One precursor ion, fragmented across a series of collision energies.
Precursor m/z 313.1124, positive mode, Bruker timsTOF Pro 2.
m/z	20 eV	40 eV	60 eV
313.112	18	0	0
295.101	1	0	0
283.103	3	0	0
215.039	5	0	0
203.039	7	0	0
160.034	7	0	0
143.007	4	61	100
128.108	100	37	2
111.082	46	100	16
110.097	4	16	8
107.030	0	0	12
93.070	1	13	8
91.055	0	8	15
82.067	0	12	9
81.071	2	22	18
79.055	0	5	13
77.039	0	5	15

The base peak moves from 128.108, C7H14NO+, at the lowest energy to 143.007, C7H5ClF+, at the highest.
Adduct	[M+H]+
Fragments	143.007 C7H5ClF+; 128.108 C7H14NO+; 111.082 C7H11O+; 110.097 C7H12N+; 107.030 C7H4F+; 93.070 C7H9+; 91.055 C7H7+; 82.067 C5H8N+
Formula	C15H18ClFN2O2
Smiles	c1(CNC(=O)NC2CC23CCOCC3)c(F)cccc1Cl
